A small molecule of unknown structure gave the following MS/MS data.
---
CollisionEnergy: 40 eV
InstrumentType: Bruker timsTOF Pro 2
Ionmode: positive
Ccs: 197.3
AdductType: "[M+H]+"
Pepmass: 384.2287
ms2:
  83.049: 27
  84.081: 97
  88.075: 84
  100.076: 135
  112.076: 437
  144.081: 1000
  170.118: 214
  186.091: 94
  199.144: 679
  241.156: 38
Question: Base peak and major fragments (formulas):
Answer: 199.144 C10H19N2O2+; 186.091 C12H12NO+; 170.118 C9H16NO2+; 144.081 C10H10N+; 112.076 C6H10NO+; 100.076 C5H10NO+; 88.075 C4H10NO+; 84.081 C5H10N+
Question: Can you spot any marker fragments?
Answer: 100.076 = methylene-morpholinium
Question: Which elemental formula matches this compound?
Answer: C22H29N3O3
Question: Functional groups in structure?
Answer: amide; benzene ring; indole; morpholine; pyrrolidine
Question: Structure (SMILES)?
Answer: O=C(C1CN(C(=O)CCc2c[nH]c3ccc(C)cc23)CC1C)N1CCOCC1
Question: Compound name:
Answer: rac-3-(5-methyl-1H-indol-3-yl)-1-[(3R,4R)-3-methyl-4-(morpholine-4-carbonyl)pyrrolidin-1-yl]propan-1-one
